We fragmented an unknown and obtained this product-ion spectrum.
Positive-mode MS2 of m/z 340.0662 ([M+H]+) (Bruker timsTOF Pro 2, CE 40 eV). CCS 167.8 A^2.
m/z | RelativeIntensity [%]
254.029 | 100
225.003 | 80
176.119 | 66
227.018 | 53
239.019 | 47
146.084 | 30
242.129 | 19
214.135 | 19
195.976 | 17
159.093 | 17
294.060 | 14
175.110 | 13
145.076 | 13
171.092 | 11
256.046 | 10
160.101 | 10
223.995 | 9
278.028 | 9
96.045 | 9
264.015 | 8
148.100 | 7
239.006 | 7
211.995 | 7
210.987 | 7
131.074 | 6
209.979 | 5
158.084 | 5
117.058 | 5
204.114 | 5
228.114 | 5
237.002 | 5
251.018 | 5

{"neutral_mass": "339.0582", "formula": "C14H18BrN3O2", "rdbe": "7", "groups": "amide, alcohol, aniline nitrogen, pyridine, aryl bromide", "smiles": "C=CC(O)C(=O)N1CCc2c(Br)cnc(N(C)C)c2C1"}
